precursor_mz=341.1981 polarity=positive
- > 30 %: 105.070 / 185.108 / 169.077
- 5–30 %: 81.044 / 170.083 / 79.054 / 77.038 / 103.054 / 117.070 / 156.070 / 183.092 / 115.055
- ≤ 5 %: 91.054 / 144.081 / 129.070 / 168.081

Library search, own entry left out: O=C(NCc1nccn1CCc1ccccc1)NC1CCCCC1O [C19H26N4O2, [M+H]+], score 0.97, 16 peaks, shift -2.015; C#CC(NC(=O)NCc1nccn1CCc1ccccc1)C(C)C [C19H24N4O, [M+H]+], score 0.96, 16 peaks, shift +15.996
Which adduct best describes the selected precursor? [M+H]+
Composition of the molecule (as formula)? C19H24N4O2
Molecular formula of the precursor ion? C19H25N4O2+
Structural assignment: O=C(NCc1nccn1CCc1ccccc1)NC1CC2CCC1O2
Which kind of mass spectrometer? Bruker timsTOF Pro 2
Collision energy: 60 eV
Collision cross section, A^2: 180.5
